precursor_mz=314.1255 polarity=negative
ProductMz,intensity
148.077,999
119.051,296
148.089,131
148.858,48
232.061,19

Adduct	[M-H]-
Formula	C15H17N5O3
Precursor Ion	C15H16N5O3-
Fragments	148.077 C9H10NO-, 119.051 C8H7O-
Rdbe	10
Groups	amide, phenol, urea, benzene ring, pyrazole
Smiles	NC(=O)Cn1cc(NC(=O)N2CCc3ccc(O)cc3C2)cn1
Instrument	Bruker timsTOF Pro 2
Collision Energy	40 eV
Ccs	191.1
